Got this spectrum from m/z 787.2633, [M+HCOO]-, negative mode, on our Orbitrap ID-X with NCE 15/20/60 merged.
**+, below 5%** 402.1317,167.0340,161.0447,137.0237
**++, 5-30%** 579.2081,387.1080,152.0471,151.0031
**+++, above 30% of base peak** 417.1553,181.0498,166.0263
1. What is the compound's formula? C34H46O18
2. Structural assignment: COc1cc(C2OCC3C(c4cc(OC)c(OC5OC(CO)C(O)C(O)C5O)c(OC)c4)OCC23)cc(OC)c1OC1OC(CO)C(O)C(O)C1O
3. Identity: Liriodendrin
4. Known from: Eleutherococcus senticosus, Viscum album, Kalopanax septemlobus and 28 more
